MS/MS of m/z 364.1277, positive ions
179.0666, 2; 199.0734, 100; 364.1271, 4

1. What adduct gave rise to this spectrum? [M+H]+
2. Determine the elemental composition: C18H16F3N3O2
3. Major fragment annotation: 199.0734 C11H10F3+
4. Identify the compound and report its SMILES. FC(F)(F)c1cccc(C(NCc2nc(-c3ccco3)no2)C2CC2)c1
5. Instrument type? Bruker timsTOF Pro 2
6. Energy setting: 20 eV
7. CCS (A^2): 176.3
